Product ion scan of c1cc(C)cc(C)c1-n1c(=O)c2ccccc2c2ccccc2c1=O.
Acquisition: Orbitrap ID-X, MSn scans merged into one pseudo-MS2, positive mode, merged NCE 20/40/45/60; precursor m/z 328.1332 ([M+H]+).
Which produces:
**over 30%** 328.133 284.144 181.065 152.062 165.070
**5 to 30%** 153.070 196.076 105.070 79.054 310.123 267.105 178.065 103.054 209.060 282.128 295.101 268.113 120.081 164.062
